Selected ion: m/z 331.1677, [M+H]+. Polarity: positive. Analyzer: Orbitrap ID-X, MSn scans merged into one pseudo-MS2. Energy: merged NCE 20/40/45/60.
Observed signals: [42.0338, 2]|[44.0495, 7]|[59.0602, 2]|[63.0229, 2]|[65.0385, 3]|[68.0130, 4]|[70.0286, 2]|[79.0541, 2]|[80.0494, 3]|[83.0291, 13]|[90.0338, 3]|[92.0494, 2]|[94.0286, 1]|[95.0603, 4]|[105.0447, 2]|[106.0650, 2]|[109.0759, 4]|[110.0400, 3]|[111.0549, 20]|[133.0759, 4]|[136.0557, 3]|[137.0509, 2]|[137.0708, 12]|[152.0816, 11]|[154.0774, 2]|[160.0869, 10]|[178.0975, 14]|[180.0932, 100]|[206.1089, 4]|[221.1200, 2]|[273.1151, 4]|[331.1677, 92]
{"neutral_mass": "330.1604", "precursor_ion": "C16H20FN6O+", "fragments": "206.1089 C11H13FN3+; 180.0932 C9H11FN3+; 178.0975 C9H12N3O+; 160.0869 C9H10N3+; 152.0816 C7H10N3O+; 137.0708 C7H9N2O+; 111.0549 C5H7N2O+; 44.0495 C2H6N+", "formula": "C16H19FN6O", "rdbe": "10", "groups": "piperazine, pyrimidine, aryl fluoride", "smiles": "Cn1cnc(N2CCN(c3ncnc(C4CC4)c3F)CC2)cc1=O"}
